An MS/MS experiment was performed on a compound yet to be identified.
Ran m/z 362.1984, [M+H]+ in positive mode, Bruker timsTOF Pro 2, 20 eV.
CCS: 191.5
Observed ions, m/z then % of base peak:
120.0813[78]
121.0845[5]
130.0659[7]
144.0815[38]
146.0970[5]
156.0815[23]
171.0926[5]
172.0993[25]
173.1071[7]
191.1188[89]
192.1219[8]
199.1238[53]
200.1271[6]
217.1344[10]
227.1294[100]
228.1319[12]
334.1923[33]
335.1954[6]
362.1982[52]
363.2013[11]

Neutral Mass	361.1903
Precursor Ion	C21H24N5O+
Fragments	227.1294 C13H15N4+; 199.1238 C13H15N2+; 191.1188 C11H15N2O+; 144.0815 C10H10N+; 120.0813 C8H10N+
Formula	C21H23N5O
Rdbe	13
Groups	amide; tertiary amine; benzene ring
Smiles	C1Cc2c(nnn2-c2ccccc2)CN1C(C)C(=O)Nc1ccccc1C
